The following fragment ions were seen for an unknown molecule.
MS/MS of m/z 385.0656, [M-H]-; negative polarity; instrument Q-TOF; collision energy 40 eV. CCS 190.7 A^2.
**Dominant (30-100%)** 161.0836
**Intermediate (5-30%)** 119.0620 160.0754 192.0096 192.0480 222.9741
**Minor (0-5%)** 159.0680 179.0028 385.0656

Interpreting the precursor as [M-H]- gives M = 385.0656 + 1.0073, i.e. 386.0729 Da.
Of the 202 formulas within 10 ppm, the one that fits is C17H15ClN6OS (+3.2 ppm, RDBE 13).
What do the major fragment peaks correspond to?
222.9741 C9H4ClN2OS-, loss of C8H10N4
161.0836 C8H9N4-, loss of C9H5ClN2OS
159.0680 C8H7N4-, loss of C9H7ClN2OS
119.0620 C7H7N2-, loss of C10H7ClN4OS
Give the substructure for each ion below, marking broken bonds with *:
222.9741 *SCc1nc2ccc(Cl)cc2c(=O)[nH]1
161.0836 *c1nc2nc(C)c(C)c(C)n2n1
159.0680 *c1nc2nc(C)c(C)c(C)n2n1
ID: Cc1nc2nc(SCc3nc4ccc(Cl)cc4c(=O)[nH]3)nn2c(C)c1C  FORMULA: C17H15ClN6OS
